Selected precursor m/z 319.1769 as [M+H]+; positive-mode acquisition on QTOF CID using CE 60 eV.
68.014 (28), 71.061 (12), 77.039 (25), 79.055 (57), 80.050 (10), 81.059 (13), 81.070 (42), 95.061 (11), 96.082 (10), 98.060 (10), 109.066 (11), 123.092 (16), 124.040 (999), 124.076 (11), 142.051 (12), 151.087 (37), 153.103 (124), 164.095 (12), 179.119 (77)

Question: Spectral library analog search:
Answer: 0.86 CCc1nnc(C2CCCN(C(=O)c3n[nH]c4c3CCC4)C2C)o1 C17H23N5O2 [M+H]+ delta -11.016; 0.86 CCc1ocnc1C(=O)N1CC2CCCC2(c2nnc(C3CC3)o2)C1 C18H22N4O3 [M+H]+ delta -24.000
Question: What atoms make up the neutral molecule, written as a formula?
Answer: C16H22N4O3
Question: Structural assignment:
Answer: CCc1nnc(C2CCCN(C(=O)c3ncoc3CC)C2C)o1
Question: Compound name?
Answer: (2S,3S)-3-(5-ethyl-1,3,4-oxadiazol-2-yl)-1-(5-ethyl-1,3-oxazole-4-carbonyl)-2-methylpiperidine
